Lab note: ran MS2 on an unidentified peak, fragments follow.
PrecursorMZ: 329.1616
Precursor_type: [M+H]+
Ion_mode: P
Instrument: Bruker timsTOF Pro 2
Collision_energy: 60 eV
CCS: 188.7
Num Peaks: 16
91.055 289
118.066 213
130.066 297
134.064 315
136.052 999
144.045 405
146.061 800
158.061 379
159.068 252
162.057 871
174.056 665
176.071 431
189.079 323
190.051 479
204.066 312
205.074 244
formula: C17H20N4O3
smiles: COc1cc2c(cc1OC)CN(C(=O)Nc1ccnc(C)n1)CC2
